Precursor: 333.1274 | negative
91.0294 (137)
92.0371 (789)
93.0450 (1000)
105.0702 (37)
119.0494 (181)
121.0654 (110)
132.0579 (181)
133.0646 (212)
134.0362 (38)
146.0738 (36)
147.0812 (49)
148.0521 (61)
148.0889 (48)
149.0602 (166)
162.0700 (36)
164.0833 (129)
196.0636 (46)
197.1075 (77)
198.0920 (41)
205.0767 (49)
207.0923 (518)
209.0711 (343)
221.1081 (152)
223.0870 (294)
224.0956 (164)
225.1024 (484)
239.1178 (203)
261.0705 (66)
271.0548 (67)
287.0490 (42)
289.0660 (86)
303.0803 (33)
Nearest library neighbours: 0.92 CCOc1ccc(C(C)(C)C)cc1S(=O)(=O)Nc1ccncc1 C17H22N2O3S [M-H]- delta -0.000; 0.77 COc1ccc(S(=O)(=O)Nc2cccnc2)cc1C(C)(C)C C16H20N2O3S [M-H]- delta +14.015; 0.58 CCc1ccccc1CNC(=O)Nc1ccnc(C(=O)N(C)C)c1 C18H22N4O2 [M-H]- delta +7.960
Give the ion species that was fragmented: [M-H]-
Formulas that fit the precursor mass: C14H26ClF3OS (+0.5 ppm), C17H22N2O3S (-1.3 ppm), C15H16F2N6O (-2.1 ppm), C12H25F2O6P (-3.0 ppm); 61 CHNOPSFCl formulas within 10 ppm
Top-ranked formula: C17H22N2O3S
Key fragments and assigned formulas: 133.0646 C9H9O-, 132.0579 C9H8O-, 93.0450 C5H5N2-
Substructures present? sulfonamide; benzene ring; pyridine
Deduced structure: CCOc1cc(C)c(C(C)C)cc1S(=O)(=O)Nc1ccncc1
Instrument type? Bruker timsTOF Pro 2
Collision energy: 60 eV
CCS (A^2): 192.1
